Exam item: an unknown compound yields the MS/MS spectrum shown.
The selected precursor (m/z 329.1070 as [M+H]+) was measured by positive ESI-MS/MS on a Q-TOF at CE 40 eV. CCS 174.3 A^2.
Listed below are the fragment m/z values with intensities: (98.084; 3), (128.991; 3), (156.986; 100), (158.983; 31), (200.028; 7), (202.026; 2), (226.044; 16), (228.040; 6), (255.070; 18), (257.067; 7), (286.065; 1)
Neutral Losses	C3H6O2 (C3H6O2 (methyl acetate or propionic acid)) to 255.070
Formula	C15H18ClFN2O3
Smiles	COC(=O)CCN1CCN(C(=O)c2c(F)cccc2Cl)CC1
